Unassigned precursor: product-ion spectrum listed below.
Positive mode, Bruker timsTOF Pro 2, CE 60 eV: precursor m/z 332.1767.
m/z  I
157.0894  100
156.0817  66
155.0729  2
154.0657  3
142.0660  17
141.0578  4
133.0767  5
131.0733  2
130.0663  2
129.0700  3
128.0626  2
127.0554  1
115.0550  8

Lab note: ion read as [M+H]+, so M = 332.1767 - 1.0073 = 331.1694 Da.
formula_candidates=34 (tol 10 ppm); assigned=C21H21N3O; error=+2.9 ppm; rdbe=13
Fragment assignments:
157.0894 C11H11N+, loss of C10H11N2O
156.0817 C11H10N+, loss of C10H12N2O
142.0660 C10H8N+, loss of C11H14N2O
133.0767 C8H9N2+, loss of C13H13NO
115.0550 C9H7+, loss of C12H15N3O
Formula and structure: C21H21N3O; C1CC(=O)N(C)c2ccc(NCc3ccc4nc(C)ccc4c3)cc21
